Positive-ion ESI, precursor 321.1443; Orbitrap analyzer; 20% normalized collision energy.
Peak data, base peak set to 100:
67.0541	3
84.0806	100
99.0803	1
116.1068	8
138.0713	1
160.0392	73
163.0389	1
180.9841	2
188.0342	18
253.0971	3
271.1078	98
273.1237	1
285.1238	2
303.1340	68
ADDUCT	[M+H]+
FORMULA	C16H20N2O5
SMILES	COCCC(C)(O)CNC(=O)CN1C(=O)c2ccccc2C1=O
